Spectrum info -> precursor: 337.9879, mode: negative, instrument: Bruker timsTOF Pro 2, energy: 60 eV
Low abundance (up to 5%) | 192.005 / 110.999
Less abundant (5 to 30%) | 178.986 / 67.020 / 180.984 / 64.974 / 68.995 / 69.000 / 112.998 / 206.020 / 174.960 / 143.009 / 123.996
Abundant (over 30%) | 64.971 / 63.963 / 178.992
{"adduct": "[M-H]-", "formula": "C12H9ClF3NO3S", "groups": "sulfonamide; benzene ring; furan; trifluoromethyl; aryl chloride", "smiles": "O=S(=O)(NCc1ccco1)c1ccc(Cl)cc1C(F)(F)F"}
